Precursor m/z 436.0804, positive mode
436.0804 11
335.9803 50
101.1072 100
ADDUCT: [M+H]+
FORMULA: C18H22BrN5OS
SMILES: CCc1nc2sc(C(c3cccc(Br)c3)N3CCN(C)CC3)c(O)n2n1
INSTRUMENT: Orbitrap ID-X
COLLISION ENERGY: NCE 20%
